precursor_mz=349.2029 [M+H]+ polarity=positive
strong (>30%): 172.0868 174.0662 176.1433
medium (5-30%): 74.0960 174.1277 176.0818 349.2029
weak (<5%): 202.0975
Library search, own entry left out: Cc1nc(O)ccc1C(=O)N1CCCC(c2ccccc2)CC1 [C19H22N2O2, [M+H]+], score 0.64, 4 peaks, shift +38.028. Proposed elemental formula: C21H24N4O. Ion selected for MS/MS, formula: C21H25N4O+. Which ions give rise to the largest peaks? 176.1433 C12H18N+; 174.1277 C12H16N+; 174.0662 C9H8N3O+. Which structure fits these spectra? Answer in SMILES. Cc1nc2ccnn2c(C)c1C(=O)N1CCCC(c2ccccc2)CC1. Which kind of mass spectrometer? Orbitrap ID-X. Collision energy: 30% (normalized).
